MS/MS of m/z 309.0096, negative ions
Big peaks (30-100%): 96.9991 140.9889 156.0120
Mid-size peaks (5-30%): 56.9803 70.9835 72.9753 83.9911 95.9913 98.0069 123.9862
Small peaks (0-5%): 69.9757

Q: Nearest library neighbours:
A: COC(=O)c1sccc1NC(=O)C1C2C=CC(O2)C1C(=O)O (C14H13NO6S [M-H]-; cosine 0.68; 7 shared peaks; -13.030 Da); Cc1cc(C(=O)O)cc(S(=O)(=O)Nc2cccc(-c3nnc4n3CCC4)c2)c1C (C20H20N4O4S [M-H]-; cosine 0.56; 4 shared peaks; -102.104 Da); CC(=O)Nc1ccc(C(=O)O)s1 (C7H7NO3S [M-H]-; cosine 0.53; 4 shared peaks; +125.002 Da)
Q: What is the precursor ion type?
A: [M-H]-
Q: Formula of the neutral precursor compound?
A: C13H11ClN2O3S
Q: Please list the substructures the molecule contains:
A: ester, methoxy, urea, benzene ring, thiophene, aryl chloride
Q: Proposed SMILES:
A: COC(=O)c1sccc1NC(=O)Nc1ccc(Cl)cc1
Q: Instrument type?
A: Orbitrap ID-X, MSn scans merged into one pseudo-MS2
Q: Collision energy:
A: stepped or merged NCE 15/20/40/60
